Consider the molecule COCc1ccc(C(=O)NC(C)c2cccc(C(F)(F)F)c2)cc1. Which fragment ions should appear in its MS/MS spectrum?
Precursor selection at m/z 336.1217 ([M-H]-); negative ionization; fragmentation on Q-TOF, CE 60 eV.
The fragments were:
Major (>30%):
145.027
Moderate (5-30%):
199.025
Minor (<5%):
163.074 105.036
